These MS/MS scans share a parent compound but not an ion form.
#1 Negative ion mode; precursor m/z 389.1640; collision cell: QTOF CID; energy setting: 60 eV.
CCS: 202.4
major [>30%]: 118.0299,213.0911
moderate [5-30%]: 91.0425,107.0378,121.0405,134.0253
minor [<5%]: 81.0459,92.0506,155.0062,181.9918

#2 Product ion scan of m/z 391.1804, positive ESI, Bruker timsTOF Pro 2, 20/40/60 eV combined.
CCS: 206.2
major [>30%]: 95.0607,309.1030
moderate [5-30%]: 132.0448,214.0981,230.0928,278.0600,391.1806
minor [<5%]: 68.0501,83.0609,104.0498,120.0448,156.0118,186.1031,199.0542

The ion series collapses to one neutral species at 390.1713 from 389.1640 as [M-H]-; 390.1731 from 391.1804 as [M+H]+.
Identify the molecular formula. C19H26N4O3S
What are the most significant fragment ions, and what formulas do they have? from the [M+H]+ precursor, 309.1030 C13H17N4O3S+, 278.0600 C12H12N3O3S+, 214.0981 C12H12N3O+, 132.0448 C8H6NO+, 95.0607 C5H7N2+
What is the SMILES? Cc1cnn(CC(=O)Nc2ccc(S(=O)(=O)N(C)C3CCCCC3)cc2)c1
